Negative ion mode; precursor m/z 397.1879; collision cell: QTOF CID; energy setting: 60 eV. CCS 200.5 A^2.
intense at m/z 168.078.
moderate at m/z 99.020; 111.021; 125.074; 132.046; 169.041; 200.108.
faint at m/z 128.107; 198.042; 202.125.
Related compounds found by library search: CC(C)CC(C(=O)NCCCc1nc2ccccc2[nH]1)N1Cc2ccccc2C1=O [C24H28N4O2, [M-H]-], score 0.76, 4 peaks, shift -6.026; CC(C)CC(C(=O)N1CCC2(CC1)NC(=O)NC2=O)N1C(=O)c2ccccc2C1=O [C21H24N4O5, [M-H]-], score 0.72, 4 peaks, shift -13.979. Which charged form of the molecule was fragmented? [M-H]-. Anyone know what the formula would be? C21H26N4O4. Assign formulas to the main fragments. 200.108 C13H14NO-, 168.078 C7H10N3O2-, 99.020 C3H3N2O2-. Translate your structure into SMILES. CC(C)CC(C(=O)N1CCCC2(C1)NC(=O)NC2=O)N1Cc2ccccc2C1=O. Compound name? 7-[(2R)-4-methyl-2-(1-oxo-2,3-dihydro-1H-isoindol-2-yl)pentanoyl]-1,3,7-triazaspiro[4.5]decane-2,4-dione.
